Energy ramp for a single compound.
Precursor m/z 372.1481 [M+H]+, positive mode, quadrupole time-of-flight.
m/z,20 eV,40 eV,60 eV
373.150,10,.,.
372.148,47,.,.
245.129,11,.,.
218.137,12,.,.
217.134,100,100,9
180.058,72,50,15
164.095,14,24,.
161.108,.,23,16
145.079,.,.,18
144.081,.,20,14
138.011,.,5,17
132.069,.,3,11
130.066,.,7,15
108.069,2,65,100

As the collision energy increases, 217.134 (C13H17N2O+) gives way to 108.069 (C6H8N2+) as the dominant ion.
Q: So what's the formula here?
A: C20H22ClN3O2
Q: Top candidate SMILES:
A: CCC(=O)Nc1ccc(NC2CCCN(c3ccccc3Cl)C2=O)cc1
